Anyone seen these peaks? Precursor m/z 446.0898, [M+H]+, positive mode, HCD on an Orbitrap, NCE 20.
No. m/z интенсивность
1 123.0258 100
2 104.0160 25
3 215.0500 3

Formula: C22H20FNO4S2
Precursor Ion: C22H21FNO4S2+
Fragments: 123.0258 C7H7S+, 104.0160 C3H6NOS+
Groups: amide, sulfone, benzene ring, thiophene, aryl fluoride
Smiles: O=C(c1cccc(Oc2ccc(F)cc2)c1)N1CCC(c2cccs2)S(=O)(=O)CC1
